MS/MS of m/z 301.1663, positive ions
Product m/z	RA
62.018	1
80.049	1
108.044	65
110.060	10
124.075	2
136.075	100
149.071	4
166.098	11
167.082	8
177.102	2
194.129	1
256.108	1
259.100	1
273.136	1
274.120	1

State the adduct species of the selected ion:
[M+H]+
Proposed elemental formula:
C16H20N4O2
Which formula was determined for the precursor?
C16H21N4O2+
Q: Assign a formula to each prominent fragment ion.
167.082 C8H11N2O2+, 166.098 C8H12N3O+, 136.075 C8H10NO+, 110.060 C6H8NO+, 108.044 C6H6NO+
Proposed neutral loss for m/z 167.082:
C8H10N2
Degree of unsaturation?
9
Library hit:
N-[(2-ETHOXYPYRIDIN-3-YL)METHYL]-4,5,6,7-TETRAHYDRO-1H-INDAZOLE-3-CARBOXAMIDE
Propose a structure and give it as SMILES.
CCOc1ncccc1CNC(=O)c1n[nH]c2c1CCCC2
Instrument:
Orbitrap ID-X
CE:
30% (normalized)
